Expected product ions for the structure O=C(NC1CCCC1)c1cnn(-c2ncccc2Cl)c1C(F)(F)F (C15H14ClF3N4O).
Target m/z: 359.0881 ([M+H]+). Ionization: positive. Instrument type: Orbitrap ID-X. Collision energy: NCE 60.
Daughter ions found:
+++ [over 30%]: 130.0054
++ [5 to 30%]: 231.0071, 179.0008, 111.9948, 120.0192, 69.0698
+ [up to 5%]: 76.0181, 251.0133
